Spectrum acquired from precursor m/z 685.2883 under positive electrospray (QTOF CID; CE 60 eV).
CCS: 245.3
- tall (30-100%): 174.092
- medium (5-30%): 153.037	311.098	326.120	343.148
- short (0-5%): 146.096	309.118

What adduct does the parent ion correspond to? [2M+H]+. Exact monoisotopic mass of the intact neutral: 342.1402. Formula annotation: C19H22N2O2S. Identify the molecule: 1-[3-({[(4-methanesulfinylphenyl)methyl]amino}methyl)phenyl]pyrrolidin-2-one. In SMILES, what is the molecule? CS(=O)c1ccc(CNCc2cccc(N3CCCC3=O)c2)cc1.
